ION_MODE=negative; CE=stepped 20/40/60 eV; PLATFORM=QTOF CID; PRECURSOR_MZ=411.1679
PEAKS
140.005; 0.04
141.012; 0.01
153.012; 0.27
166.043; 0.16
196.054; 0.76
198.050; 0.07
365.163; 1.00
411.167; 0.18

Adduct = [M+HCOO]-
Candidate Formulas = C17H23FN4O4 (-1.7 ppm), C19H27ClN2O3 (-3.6 ppm), C11H27N8O2PS (-5.0 ppm), C20H22F4N2 (-6.0 ppm), C10H23ClF4N8 (+7.3 ppm); 67 CHNOPSFCl formulas within 10 ppm
Formula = C19H27ClN2O3
Precursor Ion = C20H28ClN2O5-
Neutral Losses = CH2O2 (formic acid from the adduct) to 365.163
Groups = urea, benzene ring, morpholine, aryl chloride
Name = 2-(3-chlorophenyl)-N-[(2,2-dimethyloxan-4-yl)methyl]morpholine-4-carboxamide
Smiles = CC1(C)CC(CNC(=O)N2CCOC(c3cccc(Cl)c3)C2)CCO1
